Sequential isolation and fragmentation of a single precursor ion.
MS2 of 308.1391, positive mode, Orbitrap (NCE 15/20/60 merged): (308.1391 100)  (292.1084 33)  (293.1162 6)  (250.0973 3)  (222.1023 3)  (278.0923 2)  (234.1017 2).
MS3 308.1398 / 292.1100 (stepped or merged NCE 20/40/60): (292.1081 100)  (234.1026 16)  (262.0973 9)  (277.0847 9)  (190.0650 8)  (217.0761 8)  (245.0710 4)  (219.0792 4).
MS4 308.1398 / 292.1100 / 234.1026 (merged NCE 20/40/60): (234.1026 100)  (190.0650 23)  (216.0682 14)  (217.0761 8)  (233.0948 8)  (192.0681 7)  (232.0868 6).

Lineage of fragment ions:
C18H18N3O2+, minus CH4 gives C17H14N3O2+, minus C2H2O2 gives C15H12N3+
How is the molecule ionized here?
[M+H]+
Which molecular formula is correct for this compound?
C18H17N3O2
Structure, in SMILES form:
CC1CCCc2c1nc(N)c(C#N)c2-c1ccc2c(c1)OCO2
Compound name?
2-amino-4-(1,3-benzodioxol-5-yl)-8-methyl-5,6,7,8-tetrahydro-3-quinolinecarbonitrile
